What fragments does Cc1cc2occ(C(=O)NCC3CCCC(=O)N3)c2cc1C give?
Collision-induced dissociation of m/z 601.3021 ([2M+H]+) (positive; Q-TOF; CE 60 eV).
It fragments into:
big peaks (> 30 %): 173.060 [C11H9O2+]
mid-size peaks (5–30 %): 283.145 [C17H19N2O2+]
small peaks (≤ 5 %): 112.076 [C6H10NO+]
